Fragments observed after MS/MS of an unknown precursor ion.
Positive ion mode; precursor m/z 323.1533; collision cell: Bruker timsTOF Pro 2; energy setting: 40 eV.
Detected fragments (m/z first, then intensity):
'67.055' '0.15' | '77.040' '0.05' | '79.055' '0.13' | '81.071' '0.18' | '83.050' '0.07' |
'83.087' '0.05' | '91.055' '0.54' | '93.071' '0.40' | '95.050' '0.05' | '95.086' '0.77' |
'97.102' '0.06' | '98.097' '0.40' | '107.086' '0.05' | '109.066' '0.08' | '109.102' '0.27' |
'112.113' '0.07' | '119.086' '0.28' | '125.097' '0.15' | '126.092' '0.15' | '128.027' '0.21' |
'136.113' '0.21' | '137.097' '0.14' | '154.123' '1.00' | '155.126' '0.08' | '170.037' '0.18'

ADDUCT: [M+H]+
NEUTRAL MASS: 322.1448
PRECURSOR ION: C17H24ClN2O2+
FORMULA: C17H23ClN2O2
SMILES: O=C(CCN1CCCCC1C1(O)CC1)Nc1ccccc1Cl
NAME: N-(2-chlorophenyl)-3-[2-(1-hydroxycyclopropyl)piperidin-1-yl]propanamide
